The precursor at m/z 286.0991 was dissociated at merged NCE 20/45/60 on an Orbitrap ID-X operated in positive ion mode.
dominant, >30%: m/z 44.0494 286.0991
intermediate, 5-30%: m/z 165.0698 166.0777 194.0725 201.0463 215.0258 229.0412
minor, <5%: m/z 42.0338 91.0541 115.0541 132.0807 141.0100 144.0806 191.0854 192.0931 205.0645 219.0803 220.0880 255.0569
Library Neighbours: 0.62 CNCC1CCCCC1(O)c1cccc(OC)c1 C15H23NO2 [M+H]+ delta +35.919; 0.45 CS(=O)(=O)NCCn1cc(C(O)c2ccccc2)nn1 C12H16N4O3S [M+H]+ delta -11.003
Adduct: [M+H]+
Formula: C17H16ClNO
Class: Dibenzoxepines
Smiles: c1cccc2c1Oc1ccc(Cl)cc1C1CN(C)CC21
Name: Asenapine
